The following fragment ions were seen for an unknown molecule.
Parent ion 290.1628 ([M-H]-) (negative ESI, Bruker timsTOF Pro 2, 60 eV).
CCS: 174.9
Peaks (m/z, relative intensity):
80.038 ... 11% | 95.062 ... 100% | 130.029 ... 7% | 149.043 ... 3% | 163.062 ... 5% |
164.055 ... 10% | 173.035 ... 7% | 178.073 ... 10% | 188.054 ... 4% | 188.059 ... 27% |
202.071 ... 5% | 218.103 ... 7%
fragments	202.071 C9H8N5O-; 164.055 C6H6N5O-
formula	C14H21N5O2
groups	morpholine; pyrazole; pyrimidine
smiles	CCC1CN(c2nc3c(cnn3C)c(=O)[nH]2)C(CC)CO1
